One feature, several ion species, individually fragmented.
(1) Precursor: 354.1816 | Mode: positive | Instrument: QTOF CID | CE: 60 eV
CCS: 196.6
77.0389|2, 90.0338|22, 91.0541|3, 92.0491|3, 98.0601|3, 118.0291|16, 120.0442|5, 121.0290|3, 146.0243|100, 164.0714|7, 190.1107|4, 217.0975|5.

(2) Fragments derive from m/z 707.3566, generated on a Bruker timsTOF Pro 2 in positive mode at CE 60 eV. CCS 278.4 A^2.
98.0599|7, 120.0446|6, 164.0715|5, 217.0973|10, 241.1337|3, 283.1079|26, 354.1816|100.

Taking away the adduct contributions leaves 353.1743 from 354.1816 as [M+H]+, 353.1747 from 707.3566 as [2M+H]+.
- Identify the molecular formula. C20H23N3O3
- Assign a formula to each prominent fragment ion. from the [M+H]+ precursor, 217.0975 C12H13N2O2+, 164.0714 C9H10NO2+, 146.0243 C8H4NO2+, 118.0291 C7H4NO+, 90.0338 C6H4N+
- Propose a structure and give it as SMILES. O=C(Nc1ccc(C(=O)N2CCCC2)cc1)c1noc2c1CCCCC2
- Record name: N-[4-(pyrrolidine-1-carbonyl)phenyl]-4H,5H,6H,7H,8H-cyclohepta[d][1,2]oxazole-3-carboxamide
